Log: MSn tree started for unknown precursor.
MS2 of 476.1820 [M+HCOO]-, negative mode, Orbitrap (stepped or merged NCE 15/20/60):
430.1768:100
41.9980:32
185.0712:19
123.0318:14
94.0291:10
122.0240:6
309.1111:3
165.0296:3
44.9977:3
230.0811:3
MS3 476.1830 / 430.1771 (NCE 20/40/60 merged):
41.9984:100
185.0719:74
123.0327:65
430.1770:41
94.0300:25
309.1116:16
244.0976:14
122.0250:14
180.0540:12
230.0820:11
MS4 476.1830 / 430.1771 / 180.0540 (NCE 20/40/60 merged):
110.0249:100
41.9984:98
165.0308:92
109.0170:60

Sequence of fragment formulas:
C26H26N3O6-, minus CH2O2 gives C25H24N3O4-, minus C17H16NO gives C8H8N2O3-
- Composition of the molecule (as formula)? C25H25N3O4
- Output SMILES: COc1cccc(COc2cn(C)c(C(=O)NCCc3c[nH]c4ccccc34)cc2=O)c1
